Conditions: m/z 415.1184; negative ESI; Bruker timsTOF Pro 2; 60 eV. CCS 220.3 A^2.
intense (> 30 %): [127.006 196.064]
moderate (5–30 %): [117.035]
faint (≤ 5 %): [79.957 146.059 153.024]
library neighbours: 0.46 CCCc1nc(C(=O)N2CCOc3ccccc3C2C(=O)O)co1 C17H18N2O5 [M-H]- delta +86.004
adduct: [M+HCOO]-
candidate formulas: C19H19ClN4O2 (+1.5 ppm), C10H20F2N8OS2 (+8.8 ppm), C11H20F2N6O4S (-8.9 ppm); 121 CHNOPSFCl formulas within 10 ppm
formula: C19H19ClN4O2
fragments: 196.064 C9H11ClN3-, 153.024 C7H6ClN2-, 146.059 C9H8NO-, 127.006 C5H4ClN2-, 117.035 C8H5O-
smiles: N1(c2ccc(Cl)cn2)CCN(C(=O)NCc2cc3ccccc3o2)CC1
